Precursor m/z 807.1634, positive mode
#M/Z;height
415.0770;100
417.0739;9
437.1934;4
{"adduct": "[2M+Na]+", "neutral_mass": "392.0874", "formula": "C18H18ClFN4OS", "precursor_ion": "C36H36Cl2F2N8NaO2S2+", "instrument": "Bruker timsTOF Pro 2", "collision_energy": "20 eV", "ccs": "267.1"}
